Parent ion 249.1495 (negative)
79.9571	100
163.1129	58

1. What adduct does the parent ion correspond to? [M-H]-
2. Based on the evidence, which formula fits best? C15H22O3
3. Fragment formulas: 163.1129 C11H15O-
4. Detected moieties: carboxylic acid, alcohol
5. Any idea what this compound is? Hydroxyvalerenic Acid
6. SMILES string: CC(=CC1CCC(C)C2C1=C(C)CC2O)C(=O)O
7. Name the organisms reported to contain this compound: Valeriana officinalis
8. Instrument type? Orbitrap ID-X
9. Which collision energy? 60% (normalized)
